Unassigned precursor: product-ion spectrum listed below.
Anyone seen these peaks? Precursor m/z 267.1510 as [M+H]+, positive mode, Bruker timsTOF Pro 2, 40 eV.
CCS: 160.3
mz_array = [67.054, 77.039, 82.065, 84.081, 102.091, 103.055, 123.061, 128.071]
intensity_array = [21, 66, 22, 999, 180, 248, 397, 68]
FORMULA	C14H19FN2O2
SMILES	O=C(NCCc1ccc(F)cc1)N1CCC(O)CC1
